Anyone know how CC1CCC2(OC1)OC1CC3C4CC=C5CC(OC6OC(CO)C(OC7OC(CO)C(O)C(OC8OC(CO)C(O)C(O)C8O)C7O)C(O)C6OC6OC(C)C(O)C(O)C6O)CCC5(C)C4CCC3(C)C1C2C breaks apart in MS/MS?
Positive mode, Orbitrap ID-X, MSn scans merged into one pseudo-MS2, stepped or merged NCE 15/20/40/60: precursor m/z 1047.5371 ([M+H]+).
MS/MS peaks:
71.049 [33] (C4H7O+) / 85.028 [58] (C4H5O2+) / 129.054 [82] (C6H9O3+) / 147.065 [59] (C6H11O4+) / 273.097 [32] / 309.118 [100] (C12H21O9+)
397.310 [25] (C27H41O2+) / 415.321 [40] (C27H43O3+)
